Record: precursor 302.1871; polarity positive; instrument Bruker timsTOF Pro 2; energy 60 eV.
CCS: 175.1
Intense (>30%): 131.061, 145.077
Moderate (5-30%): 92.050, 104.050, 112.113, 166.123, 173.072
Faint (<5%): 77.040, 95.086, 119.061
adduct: [M+H]+
formula: C17H23N3O2
name: 3-(1H-1,3-benzodiazol-2-yl)-1-[2-(hydroxymethyl)azepan-1-yl]propan-1-one
smiles: O=C(CCc1nc2ccccc2[nH]1)N1CCCCCC1CO
